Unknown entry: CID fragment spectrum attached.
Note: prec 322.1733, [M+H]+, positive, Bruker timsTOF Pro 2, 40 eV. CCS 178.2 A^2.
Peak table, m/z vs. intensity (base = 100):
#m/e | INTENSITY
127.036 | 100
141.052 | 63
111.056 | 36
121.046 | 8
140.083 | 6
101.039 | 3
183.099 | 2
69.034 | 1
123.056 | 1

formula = C17H21F2N3O
smiles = CC(C)(C)C(NCc1nnc(C2CC2)o1)c1ccc(F)cc1F
name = [(5-cyclopropyl-1,3,4-oxadiazol-2-yl)methyl][1-(2,4-difluorophenyl)-2,2-dimethylpropyl]amine
